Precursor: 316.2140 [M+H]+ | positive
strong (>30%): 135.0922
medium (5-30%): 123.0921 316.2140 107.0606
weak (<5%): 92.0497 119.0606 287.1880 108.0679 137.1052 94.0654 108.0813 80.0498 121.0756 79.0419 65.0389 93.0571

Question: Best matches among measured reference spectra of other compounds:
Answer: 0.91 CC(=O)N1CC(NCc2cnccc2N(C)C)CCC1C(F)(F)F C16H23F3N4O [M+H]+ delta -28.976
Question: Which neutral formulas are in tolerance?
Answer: C17H25N5O (+2.6 ppm), C15H30N3O2P (-2.7 ppm), C16H29NO5 (+6.8 ppm); 10 CHNOPSFCl formulas within 10 ppm
Question: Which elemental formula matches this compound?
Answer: C17H25N5O
Question: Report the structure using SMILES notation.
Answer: CN(C)c1ccncc1CNCC1CCCOC1c1cn[nH]c1
Question: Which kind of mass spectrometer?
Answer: Bruker timsTOF Pro 2
Question: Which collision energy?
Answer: stepped 20/40/60 eV
Question: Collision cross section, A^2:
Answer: 174.5
